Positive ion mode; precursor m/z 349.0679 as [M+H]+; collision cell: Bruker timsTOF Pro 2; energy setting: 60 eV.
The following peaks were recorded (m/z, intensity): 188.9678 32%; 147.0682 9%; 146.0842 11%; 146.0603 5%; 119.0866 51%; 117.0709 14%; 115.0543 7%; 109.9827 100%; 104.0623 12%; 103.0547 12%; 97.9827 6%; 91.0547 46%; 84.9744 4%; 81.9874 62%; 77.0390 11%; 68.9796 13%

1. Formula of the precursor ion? C16H17N2O3S2+
2. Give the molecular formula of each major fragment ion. 119.0866 C9H11+, 91.0547 C7H7+, 81.9874 C4H2S+
3. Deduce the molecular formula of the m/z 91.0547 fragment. C7H7+
4. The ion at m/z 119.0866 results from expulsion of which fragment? C7H6N2O3S2
5. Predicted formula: C16H16N2O3S2
6. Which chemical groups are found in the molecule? benzene ring; thiophene
7. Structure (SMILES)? Cc1ccc(C)c(Cc2noc(-c3csc(S(C)(=O)=O)c3)n2)c1
